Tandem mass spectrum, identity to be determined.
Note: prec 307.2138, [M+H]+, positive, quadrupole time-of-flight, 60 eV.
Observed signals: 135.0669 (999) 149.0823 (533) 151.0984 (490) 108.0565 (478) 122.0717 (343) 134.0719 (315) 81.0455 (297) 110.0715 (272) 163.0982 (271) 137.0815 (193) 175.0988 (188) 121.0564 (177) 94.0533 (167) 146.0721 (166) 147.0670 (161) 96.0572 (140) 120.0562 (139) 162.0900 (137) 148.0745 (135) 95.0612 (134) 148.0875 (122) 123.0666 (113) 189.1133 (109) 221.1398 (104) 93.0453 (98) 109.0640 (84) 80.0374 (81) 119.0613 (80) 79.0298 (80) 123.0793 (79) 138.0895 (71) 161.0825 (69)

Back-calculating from [M+H]+, 307.2138 - 1.0073 yields a neutral mass of 306.2065 Da.
The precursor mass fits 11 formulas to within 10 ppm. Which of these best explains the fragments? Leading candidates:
C16H26N4O2 +3.1 ppm, 77%
C15H30O6 +7.5 ppm, 34%
C9H23FN10O +8.1 ppm, 31%
C11H24F2N8 -8.7 ppm, 28%
Fragment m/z 81.0455 (C4H5N2+) is derivable from C16H26N4O2 only; C15H30O6 lacks the atoms for it.
The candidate C16H26N4O2 wins on explained fragment intensity; error +3.1 ppm, RDBE 6.
Annotated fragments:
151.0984 C7H11N4+, loss of C9H16O2
149.0823 C7H9N4+, loss of C9H18O2
135.0669 C6H7N4+, loss of C10H20O2
134.0719 C7H8N3+, loss of C9H19NO2
122.0717 C6H8N3+, loss of C10H19NO2
108.0565 C5H6N3+, loss of C11H21NO2
81.0455 C4H5N2+, loss of C12H22N2O2
Identified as CN(CC1CCCO1)c1nccnc1N(C)CC1CCCO1 (molecular formula C16H26N4O2).
Heads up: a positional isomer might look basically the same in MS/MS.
